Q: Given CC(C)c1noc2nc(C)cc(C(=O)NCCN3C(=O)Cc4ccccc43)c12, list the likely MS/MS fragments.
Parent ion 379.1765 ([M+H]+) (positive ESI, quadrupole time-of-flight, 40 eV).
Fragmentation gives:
LOW ABUNDANCE:
161.0348 [C8H5N2O2+], 204.0767 [C10H10N3O2+]
LESS ABUNDANT:
117.0577 [C8H7N+], 178.0621 [C8H8N3O2+], 91.0546 [C7H7+]
ABUNDANT:
132.0812 [C9H10N+], 160.0760 [C10H10NO+]
CCS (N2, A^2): 195.4
